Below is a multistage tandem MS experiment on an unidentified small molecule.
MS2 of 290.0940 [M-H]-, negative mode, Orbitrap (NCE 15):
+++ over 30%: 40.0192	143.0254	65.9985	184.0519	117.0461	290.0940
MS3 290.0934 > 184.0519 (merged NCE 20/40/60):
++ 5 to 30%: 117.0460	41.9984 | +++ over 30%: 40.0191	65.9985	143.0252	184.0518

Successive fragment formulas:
C17H12N3O2- -(C7H6O)-> C10H6N3O-
Formula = C17H13N3O2
Smiles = N#Cc1cccc(NC(=O)C2=NOC(c3ccccc3)C2)c1
